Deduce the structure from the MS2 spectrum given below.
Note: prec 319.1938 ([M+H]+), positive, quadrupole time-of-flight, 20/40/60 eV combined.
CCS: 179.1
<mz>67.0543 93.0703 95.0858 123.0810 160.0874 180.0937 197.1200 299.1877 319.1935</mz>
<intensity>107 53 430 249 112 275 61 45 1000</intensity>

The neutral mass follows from [M+H]+ as 319.1938 - 1.0073 = 318.1865 Da.
How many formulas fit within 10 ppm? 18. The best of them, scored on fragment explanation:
C15H28FN2O2P -2.3 ppm, 100%
C16H28ClFN2O -2.8 ppm, 95%
C17H23FN4O +2.9 ppm, 100%
C17H26N4S -4.1 ppm, 97%
C20H22N4 +6.5 ppm, 97%
Tied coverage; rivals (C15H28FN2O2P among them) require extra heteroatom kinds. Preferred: C17H23FN4O, +2.9 ppm, RDBE 8.
Fragment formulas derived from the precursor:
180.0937 C9H11FN3+, loss of C8H13NO
160.0874 C9H10N3+, loss of C8H14FNO
123.0810 C8H11O+, loss of C9H13FN4
95.0858 C7H11+, loss of C10H13FN4O
67.0543 C5H7+, loss of C12H17FN4O
Fragment-to-structure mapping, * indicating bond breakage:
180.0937 *CC1CC(F)CN1c1cccnn1
160.0874 *CC1CC(*)CN1c1cccnn1
123.0810 *C(=O)C1=CCCCCC1
95.0858 *C1=CCCCCC1
Identified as O=C(NCC1CC(F)CN1c1cccnn1)C1=CCCCCC1 (molecular formula C17H23FN4O).
